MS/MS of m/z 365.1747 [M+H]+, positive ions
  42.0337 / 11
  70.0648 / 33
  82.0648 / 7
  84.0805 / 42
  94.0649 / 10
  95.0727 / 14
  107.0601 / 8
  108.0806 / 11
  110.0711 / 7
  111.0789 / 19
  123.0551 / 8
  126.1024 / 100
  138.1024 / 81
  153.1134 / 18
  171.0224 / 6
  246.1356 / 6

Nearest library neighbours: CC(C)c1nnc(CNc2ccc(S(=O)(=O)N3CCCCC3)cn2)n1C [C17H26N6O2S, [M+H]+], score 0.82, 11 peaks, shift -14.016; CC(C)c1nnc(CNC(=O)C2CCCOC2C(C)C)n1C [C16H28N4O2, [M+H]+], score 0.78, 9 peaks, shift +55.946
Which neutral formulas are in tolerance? C21H26F2OS (+0.5 ppm), C16H24N6O2S (-2.0 ppm), C14H18F2N10 (-2.7 ppm), C17H33O2PS2 (+4.0 ppm); 36 CHNOPSFCl formulas within 5 ppm
Give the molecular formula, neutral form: C16H24N6O2S
Any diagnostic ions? 70.0648 = pyrrolinium (proline/pyrrolidine immonium)
Compute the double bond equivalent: 8
What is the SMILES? CC(C)c1nnc(CNc2ccc(S(=O)(=O)N3CCCC3)cn2)n1C
Instrument: Orbitrap ID-X
Collision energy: NCE 60
